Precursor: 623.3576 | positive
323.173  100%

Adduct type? [2M+Na]+. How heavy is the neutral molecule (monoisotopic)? 300.1838. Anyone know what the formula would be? C18H24N2O2. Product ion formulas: 323.173 C18H24N2NaO2+. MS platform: Bruker timsTOF Pro 2. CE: 40 eV. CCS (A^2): 253.8.
